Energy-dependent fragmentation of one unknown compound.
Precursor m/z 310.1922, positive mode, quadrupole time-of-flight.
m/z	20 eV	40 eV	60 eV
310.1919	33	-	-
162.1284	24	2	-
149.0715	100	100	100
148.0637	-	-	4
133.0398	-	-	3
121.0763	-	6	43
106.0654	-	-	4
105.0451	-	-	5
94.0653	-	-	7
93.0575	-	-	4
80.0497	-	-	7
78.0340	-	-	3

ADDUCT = [M+H]+
FRAGMENTS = 162.1284 C11H16N+, 149.0715 C8H9N2O+, 121.0763 C7H9N2+
FORMULA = C19H23N3O
SMILES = Cc1cc(C)c2c(c1)CCN(C(=O)Nc1ccc(C)nc1C)C2
NAME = N-(2,6-dimethylpyridin-3-yl)-6,8-dimethyl-1,2,3,4-tetrahydroisoquinoline-2-carboxamide
